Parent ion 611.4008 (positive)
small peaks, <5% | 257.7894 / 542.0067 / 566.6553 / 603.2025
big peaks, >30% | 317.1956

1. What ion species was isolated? [2M+Na]+
2. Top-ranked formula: C15H26N4O2
3. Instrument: Bruker timsTOF Pro 2
4. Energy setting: 40 eV
5. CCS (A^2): 238.2
